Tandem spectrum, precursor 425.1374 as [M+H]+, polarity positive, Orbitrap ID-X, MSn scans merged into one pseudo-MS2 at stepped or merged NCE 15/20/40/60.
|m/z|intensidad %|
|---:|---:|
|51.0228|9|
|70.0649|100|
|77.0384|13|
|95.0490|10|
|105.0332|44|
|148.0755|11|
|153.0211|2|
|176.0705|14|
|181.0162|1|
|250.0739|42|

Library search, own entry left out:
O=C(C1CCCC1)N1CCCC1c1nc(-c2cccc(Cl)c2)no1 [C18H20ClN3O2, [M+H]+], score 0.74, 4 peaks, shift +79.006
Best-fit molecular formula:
C22H21ClN4O3
Label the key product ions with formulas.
250.0739 C12H13ClN3O+; 176.0705 C10H10NO2+; 148.0755 C9H10NO+; 105.0332 C7H5O+; 95.0490 C6H7O+; 77.0384 C6H5+; 70.0649 C4H8N+; 51.0228 C4H3+
Ring/double-bond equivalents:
14
Functional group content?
amide, benzene ring, pyrrolidine, aryl chloride
Connectivity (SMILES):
CC(NC(=O)c1ccccc1)C(=O)N1CCCC1c1nc(-c2cccc(Cl)c2)no1
Compound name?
N-(1-{2-[3-(3-CHLOROPHENYL)-1,2,4-OXADIAZOL-5-YL]PYRROLIDIN-1-YL}-1-OXOPROPAN-2-YL)BENZAMIDE
